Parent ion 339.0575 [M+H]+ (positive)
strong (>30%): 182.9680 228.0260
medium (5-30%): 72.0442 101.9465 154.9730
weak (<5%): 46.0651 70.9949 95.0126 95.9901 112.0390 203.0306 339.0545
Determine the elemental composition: C13H14N4O3S2. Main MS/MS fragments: 228.0260 C8H10N3OS2+, 182.9680 C6H3N2OS2+, 154.9730 C5H3N2S2+, 112.0390 C5H6NO2+, 95.9901 C4H2NS+, 72.0442 C3H6NO+, 46.0651 C2H8N+. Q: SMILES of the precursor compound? Cc1nc(NC(=S)NC(=O)c2ccco2)sc1C(=O)N(C)C. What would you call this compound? 2-{[(2-furoylamino)carbothioyl]amino}-N,N,4-trimethyl-1,3-thiazole-5-carboxamide. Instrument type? Orbitrap ID-X. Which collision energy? NCE 20/30/60 merged.
